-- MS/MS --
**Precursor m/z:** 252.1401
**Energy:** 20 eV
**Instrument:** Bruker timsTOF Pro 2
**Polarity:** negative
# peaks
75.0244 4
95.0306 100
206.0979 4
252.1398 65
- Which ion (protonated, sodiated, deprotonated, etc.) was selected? [M-H]-
- So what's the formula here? C14H20FNO2
- Report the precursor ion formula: C14H19FNO2-
- What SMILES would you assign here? CC(C)CN(CCC(=O)O)Cc1ccccc1F
- Compound: 3-{[(2-fluorophenyl)methyl](2-methylpropyl)amino}propanoic acid
